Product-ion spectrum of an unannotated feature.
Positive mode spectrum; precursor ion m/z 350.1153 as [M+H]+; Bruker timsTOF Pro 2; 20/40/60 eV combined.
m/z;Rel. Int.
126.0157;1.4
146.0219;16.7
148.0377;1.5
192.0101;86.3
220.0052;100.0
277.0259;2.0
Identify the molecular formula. C14H18F3N3O2S. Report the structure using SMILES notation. CC(C)(C)NC(=O)CNC(=O)CSc1ccc(C(F)(F)F)cn1.
